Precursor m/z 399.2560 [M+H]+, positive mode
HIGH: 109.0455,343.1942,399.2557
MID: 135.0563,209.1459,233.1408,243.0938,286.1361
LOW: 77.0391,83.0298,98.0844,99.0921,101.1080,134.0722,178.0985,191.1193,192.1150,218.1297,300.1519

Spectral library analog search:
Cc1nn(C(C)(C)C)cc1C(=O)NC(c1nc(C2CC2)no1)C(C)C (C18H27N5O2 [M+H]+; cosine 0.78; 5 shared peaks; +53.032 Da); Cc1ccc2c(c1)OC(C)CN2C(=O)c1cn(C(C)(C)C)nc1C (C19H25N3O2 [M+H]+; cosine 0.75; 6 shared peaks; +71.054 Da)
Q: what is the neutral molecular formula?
C23H31FN4O
Determine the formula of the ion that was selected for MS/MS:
C23H32FN4O+
Major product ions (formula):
343.1942 C19H24FN4O+; 135.0563 C7H7N2O+; 109.0455 C7H6F+
Telltale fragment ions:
109.0455 = fluorobenzyl
Substructures:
amide; tertiary amine; benzene ring; piperazine; pyrazole; aryl fluoride
Molecular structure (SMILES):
CC1CN(Cc2ccc(F)cc2)CCN1C(=O)c1cc(C2CC2)n(C(C)(C)C)n1
MS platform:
Bruker timsTOF Pro 2
Which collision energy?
stepped 20/40/60 eV
Collision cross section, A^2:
207.1
